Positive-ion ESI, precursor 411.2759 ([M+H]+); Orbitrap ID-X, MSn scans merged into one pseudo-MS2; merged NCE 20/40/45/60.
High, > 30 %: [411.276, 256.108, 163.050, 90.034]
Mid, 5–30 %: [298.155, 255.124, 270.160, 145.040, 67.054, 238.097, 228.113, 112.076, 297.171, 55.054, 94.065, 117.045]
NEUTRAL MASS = 410.2682
FORMULA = C24H34N4O2
GROUPS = amide; benzene ring; piperidine
SMILES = CCCOc1nc2ccccc2nc1N1CCCC(C(=O)NC2CCCCC2C)C1
